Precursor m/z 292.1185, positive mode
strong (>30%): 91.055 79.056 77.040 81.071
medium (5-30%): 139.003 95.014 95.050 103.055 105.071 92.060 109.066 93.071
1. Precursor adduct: [M+H]+
2. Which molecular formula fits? C15H17NO5
3. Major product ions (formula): 139.003 C6H3O4+, 91.055 C7H7+, 81.071 C6H9+, 79.056 C6H7+, 77.040 C6H5+
4. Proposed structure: O=C(O)c1ccc(C(=O)NC2C3CCOC3C23CCC3)o1
5. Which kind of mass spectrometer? Bruker timsTOF Pro 2
6. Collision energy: 60 eV
7. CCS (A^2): 169.1
